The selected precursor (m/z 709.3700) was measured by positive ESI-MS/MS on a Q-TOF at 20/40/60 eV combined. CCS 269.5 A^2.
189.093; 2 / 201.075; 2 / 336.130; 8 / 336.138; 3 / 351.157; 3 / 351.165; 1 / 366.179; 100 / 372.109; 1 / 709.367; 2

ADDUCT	[2M+Na]+
FORMULA	C19H25N3O3
SMILES	COc1c(C2CCCN2C(=O)C(OC)c2ccccc2)c(C)nn1C
NAME	2-methoxy-1-[2-(5-methoxy-1,3-dimethyl-1H-pyrazol-4-yl)pyrrolidin-1-yl]-2-phenylethan-1-one
